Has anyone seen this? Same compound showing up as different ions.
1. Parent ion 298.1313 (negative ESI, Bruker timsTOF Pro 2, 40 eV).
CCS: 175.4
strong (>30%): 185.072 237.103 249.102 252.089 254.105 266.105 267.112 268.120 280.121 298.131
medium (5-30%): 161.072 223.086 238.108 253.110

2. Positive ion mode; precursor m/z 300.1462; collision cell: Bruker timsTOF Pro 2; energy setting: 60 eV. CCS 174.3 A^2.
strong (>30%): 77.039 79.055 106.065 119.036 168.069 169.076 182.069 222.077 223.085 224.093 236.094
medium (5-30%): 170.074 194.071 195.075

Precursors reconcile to 299.1386 from 298.1313 as [M-H]-; 299.1389 from 300.1462 as [M+H]+.
Formula: C15H17N5O2
Fragments: from the [M+H]+ precursor, 224.093 C12H10N5+, 222.077 C12H8N5+, 106.065 C7H8N+, 79.055 C6H7+, 77.039 C6H5+
Name: 2-(4-{[3-(methoxymethyl)phenyl]amino}-1H-pyrazolo[3,4-d]pyrimidin-1-yl)ethan-1-ol
Smiles: COCc1cccc(Nc2ncnc3c2cnn3CCO)c1
